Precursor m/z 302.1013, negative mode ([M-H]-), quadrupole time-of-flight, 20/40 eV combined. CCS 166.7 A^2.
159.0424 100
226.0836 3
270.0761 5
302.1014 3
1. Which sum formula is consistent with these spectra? C14H16F3NO3
2. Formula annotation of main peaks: 270.0761 C13H11F3NO2-; 226.0836 C12H11F3N-; 159.0424 C8H6F3-
3. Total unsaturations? 6
4. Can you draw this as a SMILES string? COC(=O)C(C)(C)NC(=O)Cc1ccc(C(F)(F)F)cc1
